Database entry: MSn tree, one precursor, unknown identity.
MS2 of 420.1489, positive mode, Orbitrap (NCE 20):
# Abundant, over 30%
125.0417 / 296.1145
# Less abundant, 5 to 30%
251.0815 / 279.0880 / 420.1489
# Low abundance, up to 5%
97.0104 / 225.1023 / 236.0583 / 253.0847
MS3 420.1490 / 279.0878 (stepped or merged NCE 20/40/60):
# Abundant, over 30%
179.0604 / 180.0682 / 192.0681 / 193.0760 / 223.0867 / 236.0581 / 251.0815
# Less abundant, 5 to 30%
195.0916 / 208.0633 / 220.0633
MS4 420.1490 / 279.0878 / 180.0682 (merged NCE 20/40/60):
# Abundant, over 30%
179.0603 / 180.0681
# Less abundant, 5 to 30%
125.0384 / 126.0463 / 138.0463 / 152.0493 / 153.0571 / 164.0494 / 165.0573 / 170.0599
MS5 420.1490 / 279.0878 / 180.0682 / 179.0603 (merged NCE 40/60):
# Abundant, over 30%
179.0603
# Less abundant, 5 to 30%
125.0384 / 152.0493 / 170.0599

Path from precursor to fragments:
C22H22N5O2S+, minus C7H11NS gives C15H11N4O2+
Question: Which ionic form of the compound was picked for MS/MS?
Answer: [M+H]+
Question: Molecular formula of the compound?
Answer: C22H21N5O2S
Question: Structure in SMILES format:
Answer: CCC(NC(=O)c1nnn(-c2ccccc2OC)c1-c1ccccn1)c1cccs1
